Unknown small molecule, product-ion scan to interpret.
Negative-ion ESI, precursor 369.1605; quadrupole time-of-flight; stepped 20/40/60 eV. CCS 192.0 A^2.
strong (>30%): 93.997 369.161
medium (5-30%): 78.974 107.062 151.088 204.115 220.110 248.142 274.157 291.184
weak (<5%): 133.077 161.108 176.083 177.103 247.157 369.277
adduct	[M-H]-
formula	C16H26N4O4S
smiles	CC1Cc2c(C(=O)N3CCN(S(C)(=O)=O)C(C)(C)C3)n[nH]c2C(C)O1
